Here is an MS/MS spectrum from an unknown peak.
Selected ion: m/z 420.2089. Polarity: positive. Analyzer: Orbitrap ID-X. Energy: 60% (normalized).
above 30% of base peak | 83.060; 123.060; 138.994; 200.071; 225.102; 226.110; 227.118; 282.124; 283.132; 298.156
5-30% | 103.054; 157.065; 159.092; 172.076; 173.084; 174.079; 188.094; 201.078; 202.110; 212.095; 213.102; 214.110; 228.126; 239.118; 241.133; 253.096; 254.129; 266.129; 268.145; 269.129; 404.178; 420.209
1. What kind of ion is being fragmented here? [M+H]+
2. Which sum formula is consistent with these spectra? C25H26FN3O2
3. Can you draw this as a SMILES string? COc1cc(C=C2CCCN(C(C)c3ccc(F)cc3)C2=O)ccc1-n1cnc(C)c1
